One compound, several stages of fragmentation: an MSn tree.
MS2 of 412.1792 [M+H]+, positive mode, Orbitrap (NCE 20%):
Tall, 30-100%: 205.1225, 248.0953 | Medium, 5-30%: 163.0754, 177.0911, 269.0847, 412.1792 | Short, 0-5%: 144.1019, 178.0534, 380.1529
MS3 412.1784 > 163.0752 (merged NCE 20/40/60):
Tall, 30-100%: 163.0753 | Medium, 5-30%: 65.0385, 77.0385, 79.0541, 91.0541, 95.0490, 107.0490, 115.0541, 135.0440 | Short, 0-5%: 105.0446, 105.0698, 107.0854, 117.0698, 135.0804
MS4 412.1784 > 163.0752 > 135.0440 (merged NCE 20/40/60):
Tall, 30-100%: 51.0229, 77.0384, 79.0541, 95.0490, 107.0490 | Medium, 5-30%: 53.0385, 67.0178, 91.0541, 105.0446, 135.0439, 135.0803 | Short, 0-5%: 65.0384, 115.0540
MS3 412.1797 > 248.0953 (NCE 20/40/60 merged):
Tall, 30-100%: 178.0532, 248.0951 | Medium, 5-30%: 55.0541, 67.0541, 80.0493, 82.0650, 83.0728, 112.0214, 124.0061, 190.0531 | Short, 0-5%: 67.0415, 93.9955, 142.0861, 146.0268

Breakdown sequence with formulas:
C20H30NO6S+ -(C10H19NO4S)-> C10H11O2+ -(C2H4)-> C8H7O2+
C20H30NO6S+ -(C10H12O2)-> C10H18NO4S+
1. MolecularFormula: C20H29NO6S
2. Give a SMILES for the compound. COC(=O)C1CCN(S(=O)(=O)CCCOc2cccc3c2OC(C)(C)C3)CC1
